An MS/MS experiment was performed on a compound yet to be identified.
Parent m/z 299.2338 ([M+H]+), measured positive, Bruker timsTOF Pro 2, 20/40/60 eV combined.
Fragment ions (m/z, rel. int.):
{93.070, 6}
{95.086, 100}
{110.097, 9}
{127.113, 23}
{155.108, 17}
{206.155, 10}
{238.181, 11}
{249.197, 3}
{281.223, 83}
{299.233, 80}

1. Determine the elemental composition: C16H30N2O3
2. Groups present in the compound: amide, alcohol, methoxy, tertiary amine, piperidine
3. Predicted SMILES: COCCC1(C(=O)NCC2(O)CCN(C)CC2)CCCC1
